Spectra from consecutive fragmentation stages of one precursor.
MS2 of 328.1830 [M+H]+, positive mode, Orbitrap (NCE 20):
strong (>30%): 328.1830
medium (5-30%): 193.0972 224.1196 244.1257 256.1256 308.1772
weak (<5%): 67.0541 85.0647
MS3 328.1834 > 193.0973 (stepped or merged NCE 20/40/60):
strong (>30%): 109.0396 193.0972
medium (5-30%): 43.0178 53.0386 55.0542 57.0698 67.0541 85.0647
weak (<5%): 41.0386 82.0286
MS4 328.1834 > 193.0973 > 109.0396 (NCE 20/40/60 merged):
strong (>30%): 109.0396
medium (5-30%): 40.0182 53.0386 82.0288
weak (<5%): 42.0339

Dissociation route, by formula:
C16H24F2N3O2+ -(C6H11F2N)-> C10H13N2O2+ -(C5H8O)-> C5H5N2O+
formula	C16H23F2N3O2
smiles	Cc1c(C(=O)NC2CCC(F)(F)CC2)cnn1C1CCOCC1
